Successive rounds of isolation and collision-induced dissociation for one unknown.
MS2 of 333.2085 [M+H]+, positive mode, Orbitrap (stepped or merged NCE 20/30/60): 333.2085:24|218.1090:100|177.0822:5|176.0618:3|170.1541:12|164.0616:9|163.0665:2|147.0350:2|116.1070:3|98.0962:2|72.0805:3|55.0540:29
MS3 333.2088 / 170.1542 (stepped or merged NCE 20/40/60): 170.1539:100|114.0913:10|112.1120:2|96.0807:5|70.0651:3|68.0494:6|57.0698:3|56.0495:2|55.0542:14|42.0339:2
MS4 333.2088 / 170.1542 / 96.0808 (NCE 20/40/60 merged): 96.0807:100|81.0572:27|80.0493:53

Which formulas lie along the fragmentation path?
C18H26FN4O+, minus C8H6FN3 gives C10H20NO+, minus C4H10O gives C6H10N+
Formula	C18H25FN4O
Smiles	CC1CN(C(C)(C)CNc2ncnc3ccc(F)cc23)CC(C)O1
